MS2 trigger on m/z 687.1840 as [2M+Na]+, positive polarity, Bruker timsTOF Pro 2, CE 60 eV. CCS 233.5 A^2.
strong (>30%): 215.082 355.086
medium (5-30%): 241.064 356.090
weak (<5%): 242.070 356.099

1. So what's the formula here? C12H20N4O3S2
2. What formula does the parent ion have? C24H40N8NaO6S4+
3. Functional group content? sulfonamide, urea, thiazole
4. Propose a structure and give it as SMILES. CS(=O)(=O)NC1CCCCC1NC(=O)NCc1nccs1
